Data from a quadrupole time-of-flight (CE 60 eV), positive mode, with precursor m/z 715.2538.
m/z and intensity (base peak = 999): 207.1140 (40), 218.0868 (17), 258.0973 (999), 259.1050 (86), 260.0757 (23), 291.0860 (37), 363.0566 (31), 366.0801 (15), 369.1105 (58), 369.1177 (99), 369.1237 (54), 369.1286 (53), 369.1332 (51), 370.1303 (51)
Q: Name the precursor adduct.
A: [2M+Na]+
Q: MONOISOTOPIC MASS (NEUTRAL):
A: 346.1329
Q: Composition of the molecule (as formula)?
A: C18H19FN2O4
Q: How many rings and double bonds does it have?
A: 10
Q: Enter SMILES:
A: CN1CC(NC(=O)c2ccc(COc3ccc(F)cc3)o2)CCC1=O
